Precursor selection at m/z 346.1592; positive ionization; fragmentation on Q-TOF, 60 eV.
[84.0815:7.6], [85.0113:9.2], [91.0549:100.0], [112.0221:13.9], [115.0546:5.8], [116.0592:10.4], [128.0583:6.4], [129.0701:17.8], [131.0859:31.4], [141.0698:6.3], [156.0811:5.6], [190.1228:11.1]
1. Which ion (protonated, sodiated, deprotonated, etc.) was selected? [M+H]+
2. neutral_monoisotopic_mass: 345.1511
3. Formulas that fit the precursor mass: C18H23N3O2S (+2.4 ppm), C13H23F4N3OS (+6.2 ppm), C11H26ClFN5O2P (+6.5 ppm), C12H28ClN3O4S (+8.7 ppm); 58 CHNOPSFCl formulas within 10 ppm
4. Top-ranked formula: C18H23N3O2S
5. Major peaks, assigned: 190.1228 C12H16NO+; 141.0698 C11H9+; 131.0859 C10H11+; 129.0701 C10H9+; 115.0546 C9H7+; 112.0221 C5H6NS+; 91.0549 C7H7+; 84.0815 C5H10N+
6. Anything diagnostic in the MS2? 91.0549 = benzyl/tropylium; 84.0815 = tetrahydropyridinium (piperidine type)
7. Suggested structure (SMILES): c1ccc(C(C(=O)Nc2scnc2CC)N2CCC(O)CC2)cc1
